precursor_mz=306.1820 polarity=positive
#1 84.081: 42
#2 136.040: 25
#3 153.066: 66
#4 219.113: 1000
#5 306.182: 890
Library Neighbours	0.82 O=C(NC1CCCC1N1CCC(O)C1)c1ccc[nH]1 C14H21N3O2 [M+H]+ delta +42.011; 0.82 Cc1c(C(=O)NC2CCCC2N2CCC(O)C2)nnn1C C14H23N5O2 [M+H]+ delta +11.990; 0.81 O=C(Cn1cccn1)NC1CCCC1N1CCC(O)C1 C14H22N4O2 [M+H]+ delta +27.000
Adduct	[M+H]+
Candidate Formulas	C16H23N3O3 (+2.6 ppm), C11H24ClN7O (+5.4 ppm), C11H23F4N3O2 (+6.8 ppm); 15 CHNOPSFCl formulas within 10 ppm
Formula	C16H23N3O3
Fragments	219.113 C12H15N2O2+, 153.066 C7H9N2O2+, 84.081 C5H10N+
Smiles	Cc1cc(=O)c(C(=O)NC2CCCC2N2CCC(O)C2)c[nH]1
Name	N-[(1R,2S)-2-(3-hydroxypyrrolidin-1-yl)cyclopentyl]-6-methyl-4-oxo-1,4-dihydropyridine-3-carboxamide
Instrument	Bruker timsTOF Pro 2
Collision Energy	20 eV
Ccs	173.7
